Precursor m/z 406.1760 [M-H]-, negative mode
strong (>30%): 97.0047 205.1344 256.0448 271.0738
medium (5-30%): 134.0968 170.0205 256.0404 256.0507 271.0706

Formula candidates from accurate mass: C16H30FN5O2S2 (+1.9 ppm), C21H24F3N3O2 (+3.0 ppm), C14H30FNO11 (+7.3 ppm), C15H29ClF3N3O4 (+8.4 ppm); 109 CHNOPSFCl formulas within 10 ppm
Which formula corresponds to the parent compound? C21H24F3N3O2
Major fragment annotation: 271.0706 C12H10F3N2O2-; 205.1344 C12H17N2O-; 134.0968 C9H12N-
Which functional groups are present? amide, urea, benzene ring, trifluoromethyl
What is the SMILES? CN(CC(=O)Nc1c(C)cc(C)cc1C)C(=O)NCc1cccc(C(F)(F)F)c1
Which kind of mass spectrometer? Bruker timsTOF Pro 2
Energy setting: 40 eV
CCS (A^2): 205.8
